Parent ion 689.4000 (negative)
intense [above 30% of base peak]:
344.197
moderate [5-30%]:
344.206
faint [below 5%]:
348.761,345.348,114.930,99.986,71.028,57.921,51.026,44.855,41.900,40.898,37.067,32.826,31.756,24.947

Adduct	[2M-H]-
Formula	C19H27N3O3
Precursor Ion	C38H53N6O6-
Fragments	344.197 C19H26N3O3-
Groups	amide; lactam; aniline nitrogen; benzene ring
Smiles	N1(C)CCC(=O)Nc2cc(C(=O)NCC3CCOC3C(C)C)ccc21
Instrument	Bruker timsTOF Pro 2
Collision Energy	20 eV
Ccs	271.7
